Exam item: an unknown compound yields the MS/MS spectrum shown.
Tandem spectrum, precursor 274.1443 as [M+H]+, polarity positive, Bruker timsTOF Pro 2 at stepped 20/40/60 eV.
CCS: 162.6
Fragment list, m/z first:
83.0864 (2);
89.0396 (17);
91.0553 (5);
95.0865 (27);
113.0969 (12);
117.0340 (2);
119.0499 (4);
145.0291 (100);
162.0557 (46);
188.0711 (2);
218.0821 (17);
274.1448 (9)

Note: [M+H]+ assumed; M = 274.1443 - 1.0073 = 273.1370 Da.
Q: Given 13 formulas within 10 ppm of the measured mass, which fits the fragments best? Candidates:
C8H21ClFN5O2 +0.9 ppm, 50%
C7H21FN5O3P +1.5 ppm, 88%
C16H19NO3 +1.9 ppm, 91%
C11H20ClN5O +5.1 ppm, 88%
Fragments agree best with C16H19NO3, which has 8 rings plus double bonds and a +1.9 ppm error.
Explained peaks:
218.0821 C12H12NO3+, loss of C4H8
162.0557 C9H8NO2+, loss of C7H12O
145.0291 C9H5O2+, loss of C7H15NO
113.0969 C7H13O+, loss of C9H7NO2
95.0865 C7H11+, loss of C9H9NO3
91.0553 C7H7+, loss of C9H13NO3
89.0396 C7H5+, loss of C9H15NO3
This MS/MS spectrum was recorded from CC1(C)CC(NC(=O)c2coc3ccccc23)CCO1, which has the formula C16H19NO3.
